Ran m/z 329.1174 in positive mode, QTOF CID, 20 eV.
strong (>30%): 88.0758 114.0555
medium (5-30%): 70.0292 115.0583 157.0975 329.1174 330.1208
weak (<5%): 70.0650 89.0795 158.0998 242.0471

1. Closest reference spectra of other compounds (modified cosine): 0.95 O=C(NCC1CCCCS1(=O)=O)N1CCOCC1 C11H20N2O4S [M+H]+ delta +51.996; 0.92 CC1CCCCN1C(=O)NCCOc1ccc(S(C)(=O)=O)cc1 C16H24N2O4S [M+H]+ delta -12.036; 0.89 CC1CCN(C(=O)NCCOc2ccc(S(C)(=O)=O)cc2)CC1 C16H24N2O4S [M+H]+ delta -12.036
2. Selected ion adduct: [M+H]+
3. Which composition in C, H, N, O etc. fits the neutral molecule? C14H20N2O5S
4. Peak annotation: 157.0975 C7H13N2O2+, 114.0555 C5H8NO2+, 88.0758 C4H10NO+, 70.0292 C3H4NO+
5. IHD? 6
6. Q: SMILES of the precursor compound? c1cc(OCCNC(=O)N2CCOCC2)ccc1S(C)(=O)=O
